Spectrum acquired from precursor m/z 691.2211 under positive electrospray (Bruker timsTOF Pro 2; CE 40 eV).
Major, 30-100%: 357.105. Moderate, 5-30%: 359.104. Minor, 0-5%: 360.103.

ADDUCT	[2M+Na]+
NEUTRAL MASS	334.1151
FORMULA	C17H19FN2O2S
PRECURSOR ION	C34H38F2N4NaO4S2+
